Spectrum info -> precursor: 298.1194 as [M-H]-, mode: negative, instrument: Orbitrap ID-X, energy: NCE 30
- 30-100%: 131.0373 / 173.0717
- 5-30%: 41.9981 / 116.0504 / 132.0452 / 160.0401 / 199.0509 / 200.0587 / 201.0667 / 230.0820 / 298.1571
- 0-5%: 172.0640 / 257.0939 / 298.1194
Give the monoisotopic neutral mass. 299.1270
Ion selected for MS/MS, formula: C16H16N3O3-
Can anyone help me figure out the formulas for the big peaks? 200.0587 C11H8N2O2-, 173.0717 C10H9N2O-, 160.0401 C9H6NO2-
Give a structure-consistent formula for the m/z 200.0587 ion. C11H8N2O2-
Assign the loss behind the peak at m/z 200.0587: C5H8NO
Do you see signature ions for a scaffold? 41.9981 = cyanate
What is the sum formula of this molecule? C16H17N3O3
How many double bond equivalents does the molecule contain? 10
Groups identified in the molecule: amide, lactam, benzene ring
Predicted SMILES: Cc1noc(-c2ccccc2)c1NC(=O)C1CCNC(=O)C1
